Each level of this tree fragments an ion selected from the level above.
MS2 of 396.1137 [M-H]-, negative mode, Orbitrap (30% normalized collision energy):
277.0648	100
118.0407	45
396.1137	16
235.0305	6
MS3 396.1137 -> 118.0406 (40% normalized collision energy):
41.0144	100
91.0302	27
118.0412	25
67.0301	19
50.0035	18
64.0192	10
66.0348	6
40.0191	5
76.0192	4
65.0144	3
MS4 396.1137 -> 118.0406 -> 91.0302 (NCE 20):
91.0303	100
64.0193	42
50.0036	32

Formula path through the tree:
C19H18N5O3S- -(C13H14N2O3S)-> C6H4N3- -(CHN)-> C5H3N2-
FORMULA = C19H19N5O3S
SMILES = CC(NS(=O)(=O)c1cc2c3c(c1)CC(=O)N3CCC2)c1nnc2ccccn12
